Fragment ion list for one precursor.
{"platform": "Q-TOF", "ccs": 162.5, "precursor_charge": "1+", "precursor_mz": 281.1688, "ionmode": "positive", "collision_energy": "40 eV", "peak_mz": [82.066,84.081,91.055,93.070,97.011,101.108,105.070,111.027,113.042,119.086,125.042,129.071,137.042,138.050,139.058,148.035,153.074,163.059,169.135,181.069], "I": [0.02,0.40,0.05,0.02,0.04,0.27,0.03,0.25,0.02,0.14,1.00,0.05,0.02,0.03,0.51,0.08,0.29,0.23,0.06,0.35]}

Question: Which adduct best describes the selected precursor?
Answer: [M+H]+
Question: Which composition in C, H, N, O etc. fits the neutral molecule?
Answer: C15H24N2OS
Question: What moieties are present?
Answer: amide; primary amine; pyrrolidine; thiophene
Question: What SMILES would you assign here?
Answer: Cc1cc(CCCC(=O)N2CCC(CN)C2)c(C)s1
